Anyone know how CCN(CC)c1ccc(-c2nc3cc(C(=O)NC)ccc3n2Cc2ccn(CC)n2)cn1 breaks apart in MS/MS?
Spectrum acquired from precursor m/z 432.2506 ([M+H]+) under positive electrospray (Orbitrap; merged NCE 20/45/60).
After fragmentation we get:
81.045:40; 99.055:4; 109.076:100; 293.141:3; 432.251:19
